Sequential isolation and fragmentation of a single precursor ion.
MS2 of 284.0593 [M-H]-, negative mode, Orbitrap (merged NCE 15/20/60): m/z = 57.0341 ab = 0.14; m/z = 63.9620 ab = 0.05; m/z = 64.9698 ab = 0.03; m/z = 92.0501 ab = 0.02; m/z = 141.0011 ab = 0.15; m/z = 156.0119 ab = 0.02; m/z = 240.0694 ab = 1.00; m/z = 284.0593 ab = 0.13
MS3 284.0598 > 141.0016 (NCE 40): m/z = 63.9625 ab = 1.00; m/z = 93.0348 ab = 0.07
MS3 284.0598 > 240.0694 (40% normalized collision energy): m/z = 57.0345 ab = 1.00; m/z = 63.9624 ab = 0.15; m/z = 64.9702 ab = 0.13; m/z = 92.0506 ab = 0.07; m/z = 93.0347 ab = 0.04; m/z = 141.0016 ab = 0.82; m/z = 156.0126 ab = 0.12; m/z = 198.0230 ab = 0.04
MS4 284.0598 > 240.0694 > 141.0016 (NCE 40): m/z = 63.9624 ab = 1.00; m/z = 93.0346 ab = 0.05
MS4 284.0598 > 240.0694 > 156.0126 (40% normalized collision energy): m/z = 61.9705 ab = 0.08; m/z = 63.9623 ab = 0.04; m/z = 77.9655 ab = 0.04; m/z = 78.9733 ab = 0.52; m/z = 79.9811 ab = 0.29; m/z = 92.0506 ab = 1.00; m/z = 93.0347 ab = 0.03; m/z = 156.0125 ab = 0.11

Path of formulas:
C12H14NO5S- -(C6H9NO3)-> C6H5O2S-
C12H14NO5S- -(CO2)-> C11H14NO3S- -(C5H9NO)-> C6H5O2S-
C12H14NO5S- -(CO2)-> C11H14NO3S- -(C5H8O)-> C6H6NO2S-
Question: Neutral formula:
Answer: C12H15NO5S
Question: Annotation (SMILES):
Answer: O=C(O)CC1COCCN1S(=O)(=O)c1ccccc1
